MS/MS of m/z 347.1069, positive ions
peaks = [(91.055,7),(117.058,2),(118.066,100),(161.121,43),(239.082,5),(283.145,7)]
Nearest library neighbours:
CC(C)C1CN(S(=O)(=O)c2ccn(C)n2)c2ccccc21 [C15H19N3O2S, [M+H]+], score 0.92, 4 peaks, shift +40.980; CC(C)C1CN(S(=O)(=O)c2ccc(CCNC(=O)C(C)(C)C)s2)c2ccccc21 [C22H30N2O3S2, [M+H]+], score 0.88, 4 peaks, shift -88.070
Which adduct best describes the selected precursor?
[M+H]+
Formula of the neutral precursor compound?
C17H18N2O4S
Neutral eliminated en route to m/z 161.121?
C6H4NO4S
Contained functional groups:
carboxylic acid, aniline nitrogen, sulfonamide, benzene ring, pyridine
Output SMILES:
CC(C)C1CN(S(=O)(=O)c2cc(C(=O)O)ccn2)c2ccccc21
Name:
2-{[3-(propan-2-yl)-2,3-dihydro-1H-indol-1-yl]sulfonyl}pyridine-4-carboxylic acid
Instrument:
Bruker timsTOF Pro 2
Which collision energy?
stepped 20/40/60 eV
CCS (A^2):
176.8
